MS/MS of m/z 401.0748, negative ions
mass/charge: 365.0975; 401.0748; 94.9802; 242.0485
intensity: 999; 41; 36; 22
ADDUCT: [M+Cl]-
NEUTRAL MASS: 366.1050
FORMULA: C17H19FN2O4S
SMILES: COc1cccc(C(=O)NCCS(=O)(=O)NCc2ccc(F)cc2)c1
INSTRUMENT: Orbitrap ID-X
COLLISION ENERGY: NCE 15%
